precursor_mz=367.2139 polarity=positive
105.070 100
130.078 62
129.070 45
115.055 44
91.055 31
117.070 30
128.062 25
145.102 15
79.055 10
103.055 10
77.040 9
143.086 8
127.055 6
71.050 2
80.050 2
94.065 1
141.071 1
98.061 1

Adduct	[M+H]+
Formula	C21H26N4O2
Precursor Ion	C21H27N4O2+
Fragments	130.078 C10H10+, 129.070 C10H9+, 105.070 C8H9+
Groups	amide, benzene ring
Smiles	Cc1ccccc1C1CC(N(C(=O)c2cn(C3CCOC3)nn2)C2CC2)C1
Instrument	Bruker timsTOF Pro 2
Collision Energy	60 eV
Ccs	194.9
